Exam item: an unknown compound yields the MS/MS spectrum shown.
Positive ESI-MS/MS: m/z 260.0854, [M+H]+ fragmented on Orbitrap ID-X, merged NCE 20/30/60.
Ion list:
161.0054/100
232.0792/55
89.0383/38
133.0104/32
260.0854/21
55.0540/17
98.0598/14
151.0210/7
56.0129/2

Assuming [M+H]+, what neutral mass results? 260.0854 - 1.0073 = 259.0781 Da.
Within 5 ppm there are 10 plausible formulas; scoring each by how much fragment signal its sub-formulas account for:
C5H15ClFN7S -0.4 ppm, 91%
C13H13N3OS +0.7 ppm, 100%
C10H11F2N3O3 +4.9 ppm, 85%
Alternative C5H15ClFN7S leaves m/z 98.0598 unexplained; C13H13N3OS annotates it as C5H8NO+.
Of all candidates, C13H13N3OS explains the product ions best (+0.7 ppm, RDBE 9).
Proposed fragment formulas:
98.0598 C5H8NO+, loss of C8H6N2S
89.0383 C7H5+, loss of C6H9N3OS
55.0540 C4H7+, loss of C9H7N3OS
Fragment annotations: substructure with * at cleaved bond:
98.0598 *C(=O)N1CCCC1
55.0540 *CCCC*
Pretty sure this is O=C(c1ccc(-c2csnn2)cc1)N1CCCC1 - formula checks out as C13H13N3OS.
